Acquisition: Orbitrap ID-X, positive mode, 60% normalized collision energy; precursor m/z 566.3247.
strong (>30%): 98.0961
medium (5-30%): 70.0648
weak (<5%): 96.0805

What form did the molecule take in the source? [M+H]+. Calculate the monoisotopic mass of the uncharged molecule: 565.3165. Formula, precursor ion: C33H40N7O2+. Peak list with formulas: 98.0961 C6H12N+; 70.0648 C4H8N+. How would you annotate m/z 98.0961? C6H12N+. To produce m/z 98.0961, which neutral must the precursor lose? C27H28N6O2. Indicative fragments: 70.0648 = pyrrolinium (proline/pyrrolidine immonium). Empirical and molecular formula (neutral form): C33H39N7O2. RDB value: 18. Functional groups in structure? amide; tertiary amine; aniline nitrogen; nitrile; benzene ring; piperazine; pyrrolidine. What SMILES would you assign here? C=CC(=O)N1CCN(c2nc(OCC3CCCN3C)nc3c2CCN(c2cccc4cccc(C)c24)C3)CC1CC#N.
